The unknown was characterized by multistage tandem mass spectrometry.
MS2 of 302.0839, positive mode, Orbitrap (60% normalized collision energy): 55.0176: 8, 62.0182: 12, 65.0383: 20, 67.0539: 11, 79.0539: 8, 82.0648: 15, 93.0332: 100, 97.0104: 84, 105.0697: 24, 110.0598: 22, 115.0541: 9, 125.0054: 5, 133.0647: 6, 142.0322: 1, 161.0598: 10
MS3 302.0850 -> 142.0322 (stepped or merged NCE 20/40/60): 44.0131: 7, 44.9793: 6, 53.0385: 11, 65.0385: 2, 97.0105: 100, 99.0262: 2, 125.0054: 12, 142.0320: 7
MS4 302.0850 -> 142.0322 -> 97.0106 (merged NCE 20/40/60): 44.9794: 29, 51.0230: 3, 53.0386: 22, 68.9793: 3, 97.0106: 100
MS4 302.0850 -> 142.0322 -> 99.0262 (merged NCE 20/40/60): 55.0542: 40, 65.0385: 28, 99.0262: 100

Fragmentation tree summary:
C16H16NO3S+ -(C10H8O2)-> C6H8NOS+ -(CH3NO)-> C5H5S+
C16H16NO3S+ -(C10H8O2)-> C6H8NOS+ -(CHNO)-> C5H7S+
Question: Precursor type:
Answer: [M+H]+
Question: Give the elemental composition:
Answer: C16H15NO3S
Question: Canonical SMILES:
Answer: O=C(Cc1ccsc1)NCC(c1ccco1)c1ccco1
